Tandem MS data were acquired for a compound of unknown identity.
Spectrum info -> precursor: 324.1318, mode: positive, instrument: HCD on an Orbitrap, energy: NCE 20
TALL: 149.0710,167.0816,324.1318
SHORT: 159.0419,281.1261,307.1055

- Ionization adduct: [M+H]+
- Which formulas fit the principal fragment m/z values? 149.0710 C8H9N2O+
- m/z 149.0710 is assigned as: C8H9N2O+
- Formula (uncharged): C16H16F3N3O
- How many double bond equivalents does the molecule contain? 9
- Report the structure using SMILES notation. O=C(NCc1cccc(C(F)(F)F)c1)c1cc2n(n1)CCCC2
- State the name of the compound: N-{[3-(TRIFLUOROMETHYL)PHENYL]METHYL}-4H,5H,6H,7H-PYRAZOLO[1,5-A]PYRIDINE-2-CARBOXAMIDE
